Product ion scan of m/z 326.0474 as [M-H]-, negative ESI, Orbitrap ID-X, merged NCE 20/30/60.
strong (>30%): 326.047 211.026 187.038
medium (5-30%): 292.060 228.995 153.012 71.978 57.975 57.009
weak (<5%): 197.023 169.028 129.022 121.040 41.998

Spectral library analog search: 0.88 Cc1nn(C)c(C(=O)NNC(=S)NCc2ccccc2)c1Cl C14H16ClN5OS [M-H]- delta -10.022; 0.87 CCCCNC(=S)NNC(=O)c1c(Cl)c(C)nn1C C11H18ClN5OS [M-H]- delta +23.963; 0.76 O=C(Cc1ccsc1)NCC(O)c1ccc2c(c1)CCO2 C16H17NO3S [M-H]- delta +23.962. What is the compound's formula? C12H14ClN5O2S. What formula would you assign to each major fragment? 228.995 C7H6ClN4OS-; 71.978 CN2S-; 57.975 CNS-; 57.009 CHN2O-. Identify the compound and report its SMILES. Cc1c(Cl)c(C(=O)NNC(=S)NCc2ccco2)nn1C.
